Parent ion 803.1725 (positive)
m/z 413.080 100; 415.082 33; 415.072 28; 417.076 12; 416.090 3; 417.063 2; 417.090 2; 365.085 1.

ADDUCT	[2M+Na]+
FORMULA	C20H20Cl2N2O2
INSTRUMENT	Bruker timsTOF Pro 2
COLLISION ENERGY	40 eV
CCS	274.5
